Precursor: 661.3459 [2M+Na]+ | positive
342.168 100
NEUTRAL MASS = 319.1784
FORMULA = C18H25NO4
FRAGMENTS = 342.168 C18H25NNaO4+
INSTRUMENT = Bruker timsTOF Pro 2
COLLISION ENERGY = 20/40/60 eV combined
CCS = 253.5
